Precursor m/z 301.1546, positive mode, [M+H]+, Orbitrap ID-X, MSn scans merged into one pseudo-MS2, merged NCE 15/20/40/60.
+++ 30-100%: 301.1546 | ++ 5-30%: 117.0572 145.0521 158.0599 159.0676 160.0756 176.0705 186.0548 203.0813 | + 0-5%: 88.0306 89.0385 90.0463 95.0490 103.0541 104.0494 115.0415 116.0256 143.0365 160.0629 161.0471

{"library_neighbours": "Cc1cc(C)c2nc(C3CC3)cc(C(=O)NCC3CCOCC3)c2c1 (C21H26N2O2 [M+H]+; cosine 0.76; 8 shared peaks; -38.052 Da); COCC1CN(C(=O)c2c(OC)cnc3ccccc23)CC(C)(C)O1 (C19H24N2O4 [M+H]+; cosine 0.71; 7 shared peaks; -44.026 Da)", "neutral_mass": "300.1474", "candidate_formulas": "C17H20N2O3 (-0.2 ppm), C14H24ClF3O (+1.8 ppm), C11H26Cl2N4O (-3.5 ppm); 16 CHNOPSFCl formulas within 5 ppm", "formula": "C17H20N2O3", "smiles": "COc1ccc2nccc(C(=O)NCC3CCOCC3)c2c1"}
